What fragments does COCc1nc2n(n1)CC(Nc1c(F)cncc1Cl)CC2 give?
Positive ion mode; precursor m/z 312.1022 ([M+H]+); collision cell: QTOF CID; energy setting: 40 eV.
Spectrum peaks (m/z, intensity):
strong (>30%): 244.100 [C12H11FN5+] 159.013 [C6H5ClFN2+]
medium (5-30%): 280.077 [C12H12ClFN5+] 260.071 185.028 [C8H7ClFN2+] 165.022 [C8H6ClN2+] 163.054 149.051 [C8H6FN2+] 134.072 122.072 [C6H8N3+] 110.072 [C5H8N3+] 95.061
CCS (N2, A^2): 169.8
